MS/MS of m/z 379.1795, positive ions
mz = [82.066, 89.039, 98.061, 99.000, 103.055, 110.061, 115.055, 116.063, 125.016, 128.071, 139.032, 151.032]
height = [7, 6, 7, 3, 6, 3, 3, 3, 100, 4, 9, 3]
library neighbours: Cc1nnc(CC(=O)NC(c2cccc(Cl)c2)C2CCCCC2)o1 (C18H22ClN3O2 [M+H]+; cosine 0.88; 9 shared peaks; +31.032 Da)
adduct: [M+H]+
neutral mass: 378.1710
candidate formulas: C19H19FN8 (+1.5 ppm), C12H27N8O2PS (+1.8 ppm), C20H27ClN2O3 (+3.2 ppm), C10H22F4N8O3 (-7.6 ppm); 81 CHNOPSFCl formulas within 10 ppm
formula: C20H27ClN2O3
precursor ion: C20H28ClN2O3+
diagnostic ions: 125.016 = chlorobenzyl
smiles: O=C(NC(c1cccc(Cl)c1)C1CCCCC1)C1CCC(C(=O)O)NC1
name: 5-{[(3-chlorophenyl)(cyclohexyl)methyl]carbamoyl}piperidine-2-carboxylic acid
instrument: Bruker timsTOF Pro 2
collision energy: 60 eV
ccs: 199.5
